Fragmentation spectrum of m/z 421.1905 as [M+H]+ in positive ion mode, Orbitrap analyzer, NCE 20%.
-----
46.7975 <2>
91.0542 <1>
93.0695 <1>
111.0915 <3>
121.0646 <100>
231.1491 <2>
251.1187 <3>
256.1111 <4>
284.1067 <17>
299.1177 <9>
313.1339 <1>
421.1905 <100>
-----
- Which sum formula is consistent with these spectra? C20H28N4O4S
- What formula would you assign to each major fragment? 256.1111 C11H18N3O2S+; 121.0646 C8H9O+; 111.0915 C6H11N2+
- Substructures: amide; methoxy; sulfonamide; benzene ring; piperidine; imidazole
- Structure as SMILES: COc1ccccc1CNC(=O)C1CCN(S(=O)(=O)c2cn(C(C)C)cn2)CC1
- Record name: N-[(2-METHOXYPHENYL)METHYL]-1-{[1-(PROPAN-2-YL)-1H-IMIDAZOL-4-YL]SULFONYL}PIPERIDINE-4-CARBOXAMIDE
